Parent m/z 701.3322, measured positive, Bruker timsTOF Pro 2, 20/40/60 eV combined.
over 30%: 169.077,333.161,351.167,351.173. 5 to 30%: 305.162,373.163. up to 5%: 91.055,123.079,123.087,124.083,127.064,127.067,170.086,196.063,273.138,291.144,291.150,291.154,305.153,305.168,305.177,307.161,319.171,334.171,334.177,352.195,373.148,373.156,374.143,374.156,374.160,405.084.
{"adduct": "[2M+H]+", "formula": "C18H23FN2O4", "fragments": "333.161 C18H22FN2O3+; 291.150 C16H20FN2O2+; 169.077 C8H10FN2O+", "smiles": "CC(=O)Nc1ccc(F)c(NC(=O)CC2(CC(=O)O)CCCCC2)c1"}
